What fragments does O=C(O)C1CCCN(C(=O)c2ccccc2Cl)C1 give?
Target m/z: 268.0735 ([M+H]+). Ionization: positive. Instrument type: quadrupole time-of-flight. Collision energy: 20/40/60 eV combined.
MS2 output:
- LARGE: 111.000 [C6H4Cl+] 138.996 [C7H4ClO+]
- MEDIUM: 75.023 [C6H3+] 222.069 [C12H13ClNO+] 250.064 [C13H13ClNO2+] 268.074 [C13H15ClNO3+]
- SMALL: 74.015 [C6H2+]
Ion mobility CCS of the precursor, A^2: 152.5
